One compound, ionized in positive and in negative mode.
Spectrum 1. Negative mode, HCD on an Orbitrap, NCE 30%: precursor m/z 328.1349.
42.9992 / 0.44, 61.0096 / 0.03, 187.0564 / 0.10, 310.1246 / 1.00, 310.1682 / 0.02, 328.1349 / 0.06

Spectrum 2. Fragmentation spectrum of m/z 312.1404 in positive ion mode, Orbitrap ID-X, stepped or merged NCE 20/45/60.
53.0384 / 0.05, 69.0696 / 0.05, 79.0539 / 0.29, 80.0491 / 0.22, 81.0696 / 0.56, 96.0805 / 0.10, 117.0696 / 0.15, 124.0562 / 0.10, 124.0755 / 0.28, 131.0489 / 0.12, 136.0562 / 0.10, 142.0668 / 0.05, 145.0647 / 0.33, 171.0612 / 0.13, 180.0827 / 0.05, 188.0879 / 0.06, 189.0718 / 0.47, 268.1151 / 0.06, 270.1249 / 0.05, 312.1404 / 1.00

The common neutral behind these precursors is 329.1422 from 328.1349 as [M-H]-, 329.1437 from 312.1404 as [M+H-H2O]+.
{"formula": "C17H20BNO5", "fragments": "from the [M-H]- precursor, 310.1246 C17H17BNO4-; 187.0564 C10H8BO3-; 42.9992 BO2-", "smiles": "O=C(NC(Cc1coc2ccccc12)B(O)O)C1CC2CCC1O2"}
